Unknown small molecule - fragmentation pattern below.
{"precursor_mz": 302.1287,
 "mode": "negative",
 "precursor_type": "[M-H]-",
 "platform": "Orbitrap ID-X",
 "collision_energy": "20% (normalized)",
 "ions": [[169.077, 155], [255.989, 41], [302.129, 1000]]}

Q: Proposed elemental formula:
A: C19H17N3O
Q: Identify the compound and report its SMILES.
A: O=C1c2ccccc2N(C)C2c3[nH]c4ccccc4c3CCN12
Q: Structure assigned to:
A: Evodiamine
